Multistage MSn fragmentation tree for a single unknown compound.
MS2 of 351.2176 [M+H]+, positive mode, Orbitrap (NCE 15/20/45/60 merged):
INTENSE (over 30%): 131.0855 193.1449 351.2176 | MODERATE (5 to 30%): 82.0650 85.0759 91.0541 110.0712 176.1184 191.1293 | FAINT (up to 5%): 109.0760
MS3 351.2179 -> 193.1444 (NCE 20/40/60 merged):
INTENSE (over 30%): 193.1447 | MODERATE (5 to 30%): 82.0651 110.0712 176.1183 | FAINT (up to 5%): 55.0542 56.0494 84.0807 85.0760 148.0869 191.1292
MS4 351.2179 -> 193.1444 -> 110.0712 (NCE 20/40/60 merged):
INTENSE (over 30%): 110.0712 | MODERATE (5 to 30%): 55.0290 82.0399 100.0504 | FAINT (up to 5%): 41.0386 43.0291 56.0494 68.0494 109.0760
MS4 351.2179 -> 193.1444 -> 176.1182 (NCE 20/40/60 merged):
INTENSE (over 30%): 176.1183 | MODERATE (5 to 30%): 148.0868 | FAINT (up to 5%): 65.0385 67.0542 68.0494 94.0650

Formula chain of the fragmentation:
C21H27N4O+ -(C11H10O)-> C10H17N4+ -(C5H9N)-> C5H8N3+
C21H27N4O+ -(C11H10O)-> C10H17N4+ -(H3N)-> C10H14N3+
Molecular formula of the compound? C21H26N4O. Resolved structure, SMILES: O=C(Cc1ccc2c(c1)CCC2)N1CCC(c2nnc3n2CCC3)CC1.
